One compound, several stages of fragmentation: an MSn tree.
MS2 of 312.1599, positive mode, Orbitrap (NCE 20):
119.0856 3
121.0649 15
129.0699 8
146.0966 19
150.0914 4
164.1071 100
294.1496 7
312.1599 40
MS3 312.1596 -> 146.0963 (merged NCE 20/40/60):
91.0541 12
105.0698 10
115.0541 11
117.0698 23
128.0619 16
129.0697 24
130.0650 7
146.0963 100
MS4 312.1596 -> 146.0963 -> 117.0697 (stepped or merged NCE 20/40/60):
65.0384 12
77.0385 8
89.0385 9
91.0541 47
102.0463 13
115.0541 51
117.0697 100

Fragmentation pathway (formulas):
C19H22NO3+ -(C9H10O3)-> C10H12N+ -(CH3N)-> C9H9+
Adduct: [M+H]+
Formula: C19H21NO3
Smiles: COc1ccc(CC(=O)NCC2Cc3ccccc3CO2)cc1
